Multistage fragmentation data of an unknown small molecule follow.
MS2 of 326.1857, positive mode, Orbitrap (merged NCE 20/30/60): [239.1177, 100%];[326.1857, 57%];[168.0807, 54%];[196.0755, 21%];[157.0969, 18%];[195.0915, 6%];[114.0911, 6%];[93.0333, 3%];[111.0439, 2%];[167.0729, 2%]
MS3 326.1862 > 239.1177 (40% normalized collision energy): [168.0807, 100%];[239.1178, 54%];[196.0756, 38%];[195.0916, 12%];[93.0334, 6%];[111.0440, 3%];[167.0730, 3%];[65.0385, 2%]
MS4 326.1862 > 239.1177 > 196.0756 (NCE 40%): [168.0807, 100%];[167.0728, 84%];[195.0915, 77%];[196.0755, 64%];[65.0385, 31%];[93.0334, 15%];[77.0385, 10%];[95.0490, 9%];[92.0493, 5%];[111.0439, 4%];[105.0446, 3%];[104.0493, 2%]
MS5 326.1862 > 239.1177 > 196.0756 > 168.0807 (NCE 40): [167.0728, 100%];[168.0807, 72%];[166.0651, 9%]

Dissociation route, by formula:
C19H24N3O2+ -(C4H9NO)-> C15H15N2O+ -(C2H5N)-> C13H10NO+ -(CO)-> C12H10N+
What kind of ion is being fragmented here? [M+H]+. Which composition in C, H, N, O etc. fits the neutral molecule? C19H23N3O2. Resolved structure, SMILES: C1CN(CCNC(=O)N(c2ccccc2)c2ccccc2)CCO1.
